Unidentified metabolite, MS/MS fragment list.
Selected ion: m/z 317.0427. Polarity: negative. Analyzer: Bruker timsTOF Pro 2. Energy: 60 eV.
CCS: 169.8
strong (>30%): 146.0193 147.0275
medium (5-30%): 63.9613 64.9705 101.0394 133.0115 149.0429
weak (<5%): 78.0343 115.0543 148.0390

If [M-H]- is correct, the neutral compound is 317.0427 + 1.0073 = 318.0500 Da.
Mass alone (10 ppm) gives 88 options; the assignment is C15H14N2O2S2, error +1.0 ppm, RDBE 10.
Which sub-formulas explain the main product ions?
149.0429 C9H9S-, loss of C6H4N2O2S
147.0275 C9H7S-, loss of C6H6N2O2S
146.0193 C9H6S-, loss of C6H7N2O2S
133.0115 C8H5S-, loss of C7H8N2O2S
64.9705 HO2S-, loss of C15H12N2S
Bond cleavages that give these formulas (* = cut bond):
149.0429 *c1c(C)sc2ccccc12
147.0275 *c1c(C)sc2ccccc12
146.0193 *c1c(C)sc2ccccc12
133.0115 *c1sc2ccccc2c1*
Best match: Cc1sc2ccccc2c1S(=O)(=O)NCc1ccccn1 [C15H14N2O2S2]
